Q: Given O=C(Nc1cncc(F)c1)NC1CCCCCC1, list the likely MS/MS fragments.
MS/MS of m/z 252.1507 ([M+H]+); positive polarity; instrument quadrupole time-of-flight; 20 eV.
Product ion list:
m_z: [97.102, 113.051, 114.129, 139.031, 252.151]
ab: [0.027, 0.766, 0.108, 0.938, 1.000]
